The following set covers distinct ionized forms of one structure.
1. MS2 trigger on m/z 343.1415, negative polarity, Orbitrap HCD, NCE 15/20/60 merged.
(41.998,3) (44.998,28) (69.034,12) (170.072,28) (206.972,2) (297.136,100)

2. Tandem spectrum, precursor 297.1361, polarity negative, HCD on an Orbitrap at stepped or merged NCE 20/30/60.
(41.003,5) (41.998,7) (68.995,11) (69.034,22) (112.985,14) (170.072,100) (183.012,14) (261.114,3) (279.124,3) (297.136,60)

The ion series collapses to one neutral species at 298.1433 from 343.1415 as [M+HCOO]-, 298.1434 from 297.1361 as [M-H]-.
- Assigned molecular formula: C16H18N4O2
- Major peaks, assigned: from the [M-H]- precursor, 170.072 C10H8N3-, 69.034 C4H5O-, 41.998 CNO-, 41.003 C2HO-
- Structure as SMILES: NC(=O)C1(O)CCN(c2ccnc(-c3ccccc3)n2)CC1
- Exam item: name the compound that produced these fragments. 4-hydroxy-1-(2-phenylpyrimidin-4-yl)piperidine-4-carboxamide
